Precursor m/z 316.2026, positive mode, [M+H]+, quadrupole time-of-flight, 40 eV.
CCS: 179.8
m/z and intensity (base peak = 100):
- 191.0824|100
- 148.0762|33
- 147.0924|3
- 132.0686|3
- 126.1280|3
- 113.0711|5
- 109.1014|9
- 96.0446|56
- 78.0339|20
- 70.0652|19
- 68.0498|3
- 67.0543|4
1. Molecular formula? C18H25N3O2
2. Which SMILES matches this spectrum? O=C(NC1CC12CCCCC2)N1CCC(Oc2ccccn2)C1
